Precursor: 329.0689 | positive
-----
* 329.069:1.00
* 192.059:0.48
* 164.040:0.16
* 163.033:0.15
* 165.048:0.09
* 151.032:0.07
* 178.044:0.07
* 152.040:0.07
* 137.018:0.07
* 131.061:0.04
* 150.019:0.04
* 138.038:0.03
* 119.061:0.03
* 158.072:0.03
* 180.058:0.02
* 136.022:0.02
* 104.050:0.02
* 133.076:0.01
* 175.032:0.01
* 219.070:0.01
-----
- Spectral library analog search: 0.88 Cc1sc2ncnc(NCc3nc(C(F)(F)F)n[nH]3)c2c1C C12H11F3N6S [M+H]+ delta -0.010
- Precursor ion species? [M+H]+
- Neutral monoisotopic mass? 328.0606
- Formulas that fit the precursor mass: C13H11F3N4OS (+3.2 ppm), C8H17F4N2O3PS (-5.3 ppm), C10H12N6O5S (+8.0 ppm); 92 CHNOPSFCl formulas within 10 ppm
- Which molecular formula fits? C13H11F3N4OS
- Which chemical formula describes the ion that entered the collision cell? C13H12F3N4OS+
- Which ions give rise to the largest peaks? 192.059 C9H10N3S+; 178.044 C8H8N3S+; 165.048 C8H9N2S+; 164.040 C8H8N2S+; 163.033 C8H7N2S+; 151.032 C7H7N2S+
- Structure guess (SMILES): Cc1sc2ncnc(NCc3cc(C(F)(F)F)on3)c2c1C
- Annotated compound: 5,6-dimethyl-N-{[5-(trifluoromethyl)-1,2-oxazol-3-yl]methyl}thieno[2,3-d]pyrimidin-4-amine
- Instrument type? Bruker timsTOF Pro 2
- CE: stepped 20/40/60 eV
- CCS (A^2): 172.3
